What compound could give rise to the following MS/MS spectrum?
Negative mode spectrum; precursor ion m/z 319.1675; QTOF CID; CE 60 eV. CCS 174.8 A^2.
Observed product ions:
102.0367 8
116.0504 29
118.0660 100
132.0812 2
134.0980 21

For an [M+HCOO]- ion, the uncharged species has mass 319.1675 - 44.9982 = 274.1693 Da.
Mass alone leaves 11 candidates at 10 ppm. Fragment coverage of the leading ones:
C13H23FN2O3 +0.1 ppm, 18%
C9H22N8S +1.8 ppm, 82%
C16H22N2O2 +4.3 ppm, 100%
C11H20F2N6 -9.0 ppm, 82%
C9H19FN8O +9.9 ppm, 82%
Fragment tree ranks C16H22N2O2 first (+4.3 ppm, RDBE 7).
Consistent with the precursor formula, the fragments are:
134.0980 C9H12N-, loss of C8H11NO4
118.0660 C8H8N-, loss of C9H15NO4
116.0504 C8H6N-, loss of C9H17NO4
102.0367 C7H4N-, loss of C10H19NO4
Interpreted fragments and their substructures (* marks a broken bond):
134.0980 *C(c1cccnc1)C(C)C
We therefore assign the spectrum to CC(C)C(C(=O)NC1CC2CCC1O2)c1cccnc1, a compound of formula C16H22N2O2.
